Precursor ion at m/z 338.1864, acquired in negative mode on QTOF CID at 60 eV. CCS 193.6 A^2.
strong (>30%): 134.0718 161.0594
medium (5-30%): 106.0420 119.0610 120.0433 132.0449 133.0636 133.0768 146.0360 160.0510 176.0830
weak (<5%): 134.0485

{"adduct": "[M-H]-", "neutral_mass": "339.1947", "formula": "C20H25N3O2", "groups": "alcohol, benzene ring, furan, pyrazole", "smiles": "Cc1cc(C)c(CNc2cc(-c3ccoc3C)nn2CCO)cc1C"}
